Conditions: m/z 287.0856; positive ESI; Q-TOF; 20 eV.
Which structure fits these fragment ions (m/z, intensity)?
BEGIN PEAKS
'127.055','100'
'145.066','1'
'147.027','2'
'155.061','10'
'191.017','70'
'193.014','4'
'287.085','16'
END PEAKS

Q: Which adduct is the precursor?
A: [M+H]+
Q: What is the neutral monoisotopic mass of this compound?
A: 286.0776
Q: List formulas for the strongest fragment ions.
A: 191.017 C10H7O2S+, 127.055 C10H7+
Q: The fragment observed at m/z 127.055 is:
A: C10H7+
Q: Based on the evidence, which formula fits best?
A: C15H14N2O2S
Q: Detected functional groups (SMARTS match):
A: benzene ring; pyrazole
Q: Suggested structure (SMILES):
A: n1(S(=O)(=O)c2ccc3ccccc3c2)nc(C)cc1C
